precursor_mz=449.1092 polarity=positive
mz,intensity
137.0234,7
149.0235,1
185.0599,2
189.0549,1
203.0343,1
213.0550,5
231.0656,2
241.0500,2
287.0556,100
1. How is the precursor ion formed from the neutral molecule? [M]+
2. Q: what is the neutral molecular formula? C21H21O11+
3. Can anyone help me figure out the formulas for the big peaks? 287.0556 C15H11O6+
4. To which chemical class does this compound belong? Flavonoid glycosides
5. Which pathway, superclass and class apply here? Shikimates and Phenylpropanoids > Flavonoids
6. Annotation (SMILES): OCC1OC(Oc2cc3c(O)cc(O)cc3[o+]c2-c2ccc(O)c(O)c2)C(O)C(O)C1O
7. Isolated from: Vitis vinifera, Vaccinium myrtillus, Allium cepa, Punica granatum, among others
8. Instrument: Orbitrap ID-X
9. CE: 60% (normalized)
